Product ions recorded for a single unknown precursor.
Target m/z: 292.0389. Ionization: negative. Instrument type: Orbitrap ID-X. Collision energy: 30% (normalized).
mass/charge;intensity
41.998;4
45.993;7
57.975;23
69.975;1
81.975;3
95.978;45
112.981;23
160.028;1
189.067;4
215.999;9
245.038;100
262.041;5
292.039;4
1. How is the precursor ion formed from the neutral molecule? [M-H]-
2. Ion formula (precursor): C12H10N3O4S-
3. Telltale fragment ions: 41.998 = cyanate
4. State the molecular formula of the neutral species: C12H11N3O4S
5. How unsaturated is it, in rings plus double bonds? 9
6. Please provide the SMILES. CCOc1ccc(C(=O)Nc2ncc([N+](=O)[O-])s2)cc1
